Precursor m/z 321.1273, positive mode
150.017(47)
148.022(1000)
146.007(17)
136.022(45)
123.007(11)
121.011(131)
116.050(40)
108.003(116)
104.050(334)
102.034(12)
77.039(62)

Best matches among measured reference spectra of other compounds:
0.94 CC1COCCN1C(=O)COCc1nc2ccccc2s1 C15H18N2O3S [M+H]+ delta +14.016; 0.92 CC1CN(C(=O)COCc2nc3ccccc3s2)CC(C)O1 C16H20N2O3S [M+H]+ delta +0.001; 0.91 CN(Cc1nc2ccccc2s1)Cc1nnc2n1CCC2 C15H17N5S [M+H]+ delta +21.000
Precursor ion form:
[M+H]+
Neutral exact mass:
320.1195
Formula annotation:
C16H20N2O3S
Fragment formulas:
148.022 C8H6NS+, 136.022 C7H6NS+, 77.039 C6H5+
Proposed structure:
CCC1CN(C(=O)COCc2nc3ccccc3s2)CCO1
Instrument:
Bruker timsTOF Pro 2
Collision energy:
60 eV
CCS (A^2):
175.7
